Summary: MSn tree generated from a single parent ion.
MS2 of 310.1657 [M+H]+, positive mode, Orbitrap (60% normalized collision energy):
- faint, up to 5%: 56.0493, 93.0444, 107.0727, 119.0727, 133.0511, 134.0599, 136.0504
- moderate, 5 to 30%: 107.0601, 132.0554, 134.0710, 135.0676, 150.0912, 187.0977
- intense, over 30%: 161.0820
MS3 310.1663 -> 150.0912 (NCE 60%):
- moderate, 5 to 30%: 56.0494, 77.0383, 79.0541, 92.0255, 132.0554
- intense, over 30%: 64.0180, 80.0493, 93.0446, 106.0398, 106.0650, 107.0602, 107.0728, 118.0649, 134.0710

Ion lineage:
C17H20N5O+ -(C8H8N4)-> C9H12NO+
- Formula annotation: C17H19N5O
- Give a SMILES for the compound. COc1cccc(N2CCN(c3nccn4nccc34)CC2)c1
